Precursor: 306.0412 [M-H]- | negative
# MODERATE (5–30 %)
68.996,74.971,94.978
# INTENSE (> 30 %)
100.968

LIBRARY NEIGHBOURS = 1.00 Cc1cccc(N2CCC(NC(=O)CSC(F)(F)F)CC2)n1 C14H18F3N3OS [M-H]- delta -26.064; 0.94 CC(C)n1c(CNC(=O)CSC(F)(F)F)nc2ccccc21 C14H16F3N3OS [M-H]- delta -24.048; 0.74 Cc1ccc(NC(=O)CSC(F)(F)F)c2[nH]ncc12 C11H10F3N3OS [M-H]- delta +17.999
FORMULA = C12H12F3NO3S
FRAGMENTS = 100.968 CF3S-, 74.971 C2FS-, 68.996 CF3-
GROUPS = amide; thioether; benzene ring; trifluoromethyl
SMILES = O=C(CSC(F)(F)F)NCc1ccc2c(c1)OCCO2
NAME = N-[(2,3-dihydro-1,4-benzodioxin-6-yl)methyl]-2-[(trifluoromethyl)sulfanyl]acetamide
INSTRUMENT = Bruker timsTOF Pro 2
COLLISION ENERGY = 60 eV
CCS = 168.8
